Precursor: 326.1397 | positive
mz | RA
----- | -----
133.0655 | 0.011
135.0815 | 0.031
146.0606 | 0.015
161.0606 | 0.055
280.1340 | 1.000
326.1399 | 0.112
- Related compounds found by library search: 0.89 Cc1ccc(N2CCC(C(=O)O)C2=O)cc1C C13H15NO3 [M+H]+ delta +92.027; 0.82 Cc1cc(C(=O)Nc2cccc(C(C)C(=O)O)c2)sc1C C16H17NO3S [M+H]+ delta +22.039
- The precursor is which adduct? [M+H]+
- Monoisotopic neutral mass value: 325.1314
- Best-fit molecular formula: C19H19NO4
- Annotation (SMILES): CC1Cc2cc(C(=O)Nc3cccc(C(C)C(=O)O)c3)ccc2O1
- MS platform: Bruker timsTOF Pro 2
- Collision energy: 20 eV
- Collision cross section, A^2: 182.1
